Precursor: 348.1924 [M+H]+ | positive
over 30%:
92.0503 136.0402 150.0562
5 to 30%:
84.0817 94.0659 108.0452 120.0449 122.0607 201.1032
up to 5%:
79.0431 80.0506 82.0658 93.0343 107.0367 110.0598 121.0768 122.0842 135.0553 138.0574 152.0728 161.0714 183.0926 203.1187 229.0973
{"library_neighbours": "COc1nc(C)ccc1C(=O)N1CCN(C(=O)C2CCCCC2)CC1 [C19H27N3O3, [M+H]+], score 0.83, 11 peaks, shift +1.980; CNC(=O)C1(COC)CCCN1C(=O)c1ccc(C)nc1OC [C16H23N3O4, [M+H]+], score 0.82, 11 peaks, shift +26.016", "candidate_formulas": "C18H25N3O4 (+1.8 ppm), C18H25F4NO (-6.1 ppm), C23H25NO2 (-9.8 ppm); 34 CHNOPSFCl formulas within 10 ppm", "formula": "C18H25N3O4", "smiles": "C1CCN(C(=O)c2ccc(C)nc2OC)C(C(=O)N2CCOCC2)C1", "instrument": "Bruker timsTOF Pro 2", "collision_energy": "60 eV", "ccs": "183.6"}
